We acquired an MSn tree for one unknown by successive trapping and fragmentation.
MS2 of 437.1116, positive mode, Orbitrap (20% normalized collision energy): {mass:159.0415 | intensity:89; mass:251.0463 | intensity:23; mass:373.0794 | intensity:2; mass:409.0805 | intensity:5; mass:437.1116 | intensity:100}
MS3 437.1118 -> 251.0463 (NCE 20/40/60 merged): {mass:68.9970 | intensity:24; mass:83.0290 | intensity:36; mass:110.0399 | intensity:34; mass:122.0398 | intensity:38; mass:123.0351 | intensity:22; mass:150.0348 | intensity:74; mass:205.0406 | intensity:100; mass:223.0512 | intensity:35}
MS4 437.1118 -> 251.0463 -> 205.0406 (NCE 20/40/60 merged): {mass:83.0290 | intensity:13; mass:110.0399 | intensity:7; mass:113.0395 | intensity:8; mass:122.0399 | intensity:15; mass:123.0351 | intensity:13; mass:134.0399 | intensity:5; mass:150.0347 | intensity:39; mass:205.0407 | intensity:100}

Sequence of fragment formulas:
C21H17F4N2O4+ -(C10H9F3)-> C11H8FN2O4+ -(CH2O2)-> C10H6FN2O2+
Which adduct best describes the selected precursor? [M+H]+
Molecular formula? C21H16F4N2O4
Propose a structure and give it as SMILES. CCOC(=O)c1nn(-c2ccc(F)cc2)c(=O)cc1OCc1cccc(C(F)(F)F)c1
